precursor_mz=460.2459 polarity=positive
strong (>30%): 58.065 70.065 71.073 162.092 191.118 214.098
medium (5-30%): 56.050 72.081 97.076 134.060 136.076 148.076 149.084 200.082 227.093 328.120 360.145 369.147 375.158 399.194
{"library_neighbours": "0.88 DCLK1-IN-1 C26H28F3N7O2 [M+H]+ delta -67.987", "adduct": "[M+H]+", "formula": "C25H29N7O2", "fragments": "191.118 C11H15N2O+, 162.092 C10H12NO+, 71.073 C4H9N+, 70.065 C4H8N+, 58.065 C3H8N+", "class": "Organoheterocyclic compounds > Diazinanes > Piperazines", "smiles": "COc1cc(N2CCN(C)CC2)ccc1Nc1ncc2c(n1)N(C)c1ccccc1C(=O)N2C", "name": "ERK5-IN-1", "instrument": "Orbitrap ID-X", "collision_energy": "NCE 60"}
